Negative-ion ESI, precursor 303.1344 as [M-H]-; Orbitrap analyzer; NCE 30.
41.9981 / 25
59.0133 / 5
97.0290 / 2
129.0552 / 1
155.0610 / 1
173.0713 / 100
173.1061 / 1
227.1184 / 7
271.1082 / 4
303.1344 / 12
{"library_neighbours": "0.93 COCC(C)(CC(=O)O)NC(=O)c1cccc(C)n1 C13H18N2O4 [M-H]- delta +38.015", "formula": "C16H20N2O4", "fragments": "271.1082 C15H15N2O3-, 227.1184 C14H15N2O-, 173.0713 C10H9N2O-, 59.0133 C2H3O2-, 41.9981 CNO-", "diagnostic_ions": "59.0133 = acetate or sugar cross-ring ion, 41.9981 = cyanate", "smiles": "COCC(C)(CC(=O)O)NC(=O)c1cccc2c1ccn2C"}
